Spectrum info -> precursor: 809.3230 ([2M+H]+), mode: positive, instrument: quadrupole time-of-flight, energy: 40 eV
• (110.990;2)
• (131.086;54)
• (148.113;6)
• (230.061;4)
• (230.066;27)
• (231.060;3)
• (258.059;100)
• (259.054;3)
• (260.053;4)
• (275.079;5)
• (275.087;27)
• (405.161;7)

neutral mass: 404.1558
formula: C24H24N2O2S
fragments: 258.059 C14H12NO2S+; 148.113 C10H14N+; 131.086 C10H11+
groups: amide, benzene ring, thiophene
smiles: s1cccc1C(=O)NC(Cc1ccccc1)C(=O)NC1CCCc2ccccc21
name: 3-phenyl-N-(1,2,3,4-tetrahydronaphthalen-1-yl)-2-[(thiophen-2-yl)formamido]propanamide
